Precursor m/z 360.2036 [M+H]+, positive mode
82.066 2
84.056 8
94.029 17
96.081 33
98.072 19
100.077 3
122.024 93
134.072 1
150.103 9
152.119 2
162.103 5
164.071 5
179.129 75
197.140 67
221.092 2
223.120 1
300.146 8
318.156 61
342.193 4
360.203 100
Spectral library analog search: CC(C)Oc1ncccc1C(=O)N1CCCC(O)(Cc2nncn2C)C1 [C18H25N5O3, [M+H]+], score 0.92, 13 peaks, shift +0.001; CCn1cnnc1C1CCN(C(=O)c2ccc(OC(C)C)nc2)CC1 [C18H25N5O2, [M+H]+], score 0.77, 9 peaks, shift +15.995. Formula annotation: C18H25N5O3. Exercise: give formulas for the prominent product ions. 318.156 C15H20N5O3+, 197.140 C9H17N4O+, 179.129 C9H15N4+, 122.024 C6H4NO2+, 96.081 C6H10N+. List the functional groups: amide, alcohol, pyridine, piperidine. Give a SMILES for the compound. CC(C)Oc1ccc(C(=O)N2CCCC(O)(Cc3nncn3C)C2)cn1. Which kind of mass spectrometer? Bruker timsTOF Pro 2. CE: stepped 20/40/60 eV. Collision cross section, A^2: 192.6.
